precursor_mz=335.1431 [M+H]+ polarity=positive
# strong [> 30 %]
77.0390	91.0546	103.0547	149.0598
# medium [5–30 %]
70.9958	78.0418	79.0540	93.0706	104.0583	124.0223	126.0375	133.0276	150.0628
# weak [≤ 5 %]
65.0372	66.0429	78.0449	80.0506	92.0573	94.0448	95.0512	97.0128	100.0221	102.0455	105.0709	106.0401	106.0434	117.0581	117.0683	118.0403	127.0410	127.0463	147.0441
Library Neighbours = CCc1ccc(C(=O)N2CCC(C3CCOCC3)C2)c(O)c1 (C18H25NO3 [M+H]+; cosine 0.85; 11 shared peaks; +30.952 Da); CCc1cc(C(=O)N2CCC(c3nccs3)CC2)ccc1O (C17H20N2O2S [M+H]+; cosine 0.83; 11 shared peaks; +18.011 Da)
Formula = C17H22N2O3S
Fragments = 149.0598 C9H9O2+, 126.0375 C6H8NS+, 103.0547 C8H7+, 91.0546 C7H7+, 77.0390 C6H5+
Smiles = CCc1cccc(C(=O)N(C)Cc2csc(C(C)OC)n2)c1O
Instrument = Bruker timsTOF Pro 2
Collision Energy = 60 eV
Ccs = 180.7
